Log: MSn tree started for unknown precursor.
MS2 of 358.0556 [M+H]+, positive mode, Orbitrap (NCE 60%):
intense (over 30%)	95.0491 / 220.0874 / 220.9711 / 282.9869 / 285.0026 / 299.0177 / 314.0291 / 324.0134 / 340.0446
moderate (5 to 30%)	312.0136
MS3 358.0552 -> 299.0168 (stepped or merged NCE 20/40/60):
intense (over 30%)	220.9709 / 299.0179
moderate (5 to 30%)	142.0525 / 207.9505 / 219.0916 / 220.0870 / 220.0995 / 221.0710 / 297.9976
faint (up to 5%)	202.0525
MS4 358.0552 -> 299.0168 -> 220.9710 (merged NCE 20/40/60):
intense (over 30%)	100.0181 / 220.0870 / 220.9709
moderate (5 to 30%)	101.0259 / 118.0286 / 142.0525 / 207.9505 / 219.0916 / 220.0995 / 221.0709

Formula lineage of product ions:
C17H17BrN3O+ -(C2H5NO)-> C15H12BrN2+ -(C6H6)-> C9H6BrN2+
Q: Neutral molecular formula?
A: C17H16BrN3O
Q: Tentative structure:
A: c1cc2nc(N(C)CCO)nc(-c3ccccc3)c2cc1Br
